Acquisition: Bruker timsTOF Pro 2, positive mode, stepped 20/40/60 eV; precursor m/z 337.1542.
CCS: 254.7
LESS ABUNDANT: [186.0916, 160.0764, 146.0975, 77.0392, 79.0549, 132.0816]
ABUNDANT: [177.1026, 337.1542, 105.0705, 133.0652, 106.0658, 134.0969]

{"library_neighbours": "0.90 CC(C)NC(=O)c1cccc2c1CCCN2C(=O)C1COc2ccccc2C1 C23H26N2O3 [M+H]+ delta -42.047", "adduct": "[M+H]+", "neutral_mass": "336.1474", "candidate_formulas": "C16H24F3O2P (+1.0 ppm), C20H20N2O3 (-1.4 ppm), C13H25F4O3P (-2.4 ppm), C15H23F3N2OS (-4.2 ppm); 53 CHNOPSFCl formulas within 10 ppm", "formula": "C20H20N2O3", "precursor_ion": "C20H21N2O3+", "fragments": "177.1026 C10H13N2O+; 134.0969 C9H12N+; 133.0652 C9H9O+; 106.0658 C7H8N+; 105.0705 C8H9+", "smiles": "NC(=O)c1cccc2c1CCCN2C(=O)C1COc2ccccc2C1"}
